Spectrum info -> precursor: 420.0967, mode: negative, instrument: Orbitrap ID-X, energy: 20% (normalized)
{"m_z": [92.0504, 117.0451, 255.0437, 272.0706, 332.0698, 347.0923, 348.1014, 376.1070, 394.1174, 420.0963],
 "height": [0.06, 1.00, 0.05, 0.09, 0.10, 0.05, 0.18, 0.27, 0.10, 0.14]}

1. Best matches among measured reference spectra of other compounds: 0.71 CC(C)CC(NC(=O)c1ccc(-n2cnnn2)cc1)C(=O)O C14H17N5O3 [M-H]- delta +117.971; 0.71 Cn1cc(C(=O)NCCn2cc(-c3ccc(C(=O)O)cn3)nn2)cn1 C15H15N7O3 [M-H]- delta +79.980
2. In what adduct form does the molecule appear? [M-H]-
3. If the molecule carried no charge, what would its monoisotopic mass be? 421.1054
4. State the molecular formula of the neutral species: C20H16ClN7O2
5. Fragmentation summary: 376.1070 C19H15ClN7-
6. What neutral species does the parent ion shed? CO2 (carbon dioxide) to 376.1070
7. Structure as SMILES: CN(CC(=O)O)c1ncc(-c2nnnn2-c2ccccc2)c(-c2ccc(Cl)cc2)n1
8. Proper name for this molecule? [[4-(4-chlorophenyl)-5-(1-phenyl-1H-tetraazol-5-yl)-2-pyrimidinyl](methyl)amino]acetic acid
